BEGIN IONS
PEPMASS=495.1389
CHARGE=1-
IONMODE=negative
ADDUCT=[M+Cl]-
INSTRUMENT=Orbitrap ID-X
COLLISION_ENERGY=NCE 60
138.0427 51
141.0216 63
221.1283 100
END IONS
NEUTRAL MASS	460.1700
CANDIDATE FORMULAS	C23H29ClN4O2S (-1.0 ppm), C23H26ClF5N2 (-2.1 ppm), C18H23F3N6O5 (+2.8 ppm), C16H34ClN4O5PS (+4.1 ppm), C18H31F2O9P (+4.6 ppm); 130 CHNOPSFCl formulas within 5 ppm
FORMULA	C23H29ClN4O2S
SMILES	Cc1ncc(Cl)cc1NCc1ccc(C(=O)NC(CC2CCCC2)C(=O)NC2CC2)s1
